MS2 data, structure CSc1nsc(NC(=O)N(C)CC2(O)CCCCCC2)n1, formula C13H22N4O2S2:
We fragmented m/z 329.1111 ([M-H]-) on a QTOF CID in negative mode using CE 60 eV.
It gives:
major [30-100%]: [97.9810 [C2N3S-], 112.0511]
moderate [5-30%]: [66.0092, 145.9858 [C3H4N3S2-], 206.1304]
minor [0-5%]: [68.0011, 111.0806 [C7H11O-], 156.1401 [C9H18NO-]]
